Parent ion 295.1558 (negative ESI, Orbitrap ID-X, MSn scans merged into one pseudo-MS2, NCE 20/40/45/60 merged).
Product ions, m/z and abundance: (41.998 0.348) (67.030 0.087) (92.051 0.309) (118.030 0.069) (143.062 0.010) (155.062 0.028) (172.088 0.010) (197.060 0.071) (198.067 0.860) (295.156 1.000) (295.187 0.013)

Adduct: [M-H]-
Candidate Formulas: C9H24N6O3S (+0.1 ppm), C17H20N4O (-2.1 ppm), C10H17FN10 (+3.1 ppm), C9H22ClFN8 (-3.1 ppm); 10 CHNOPSFCl formulas within 5 ppm
Formula: C17H20N4O
Fragments: 198.067 C11H8N3O-, 197.060 C11H7N3O-, 92.051 C6H6N-, 67.030 C3H3N2-, 41.998 CNO-
Rdbe: 10
Smiles: O=C(Nc1cccc(Cn2ccnc2)c1)N1C2CCC1CC2
